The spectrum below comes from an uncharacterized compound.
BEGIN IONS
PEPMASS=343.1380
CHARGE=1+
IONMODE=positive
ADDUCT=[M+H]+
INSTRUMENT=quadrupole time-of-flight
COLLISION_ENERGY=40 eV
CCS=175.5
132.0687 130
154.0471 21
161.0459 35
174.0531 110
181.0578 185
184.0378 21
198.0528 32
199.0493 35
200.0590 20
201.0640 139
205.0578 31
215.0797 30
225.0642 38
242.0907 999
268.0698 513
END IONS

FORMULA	C15H17F3N4O2
RDBE	8
GROUPS	alcohol, urea, benzene ring, pyrazole, trifluoromethyl
SMILES	Cc1cc(NC(=O)NC(C)CO)n(-c2cccc(C(F)(F)F)c2)n1
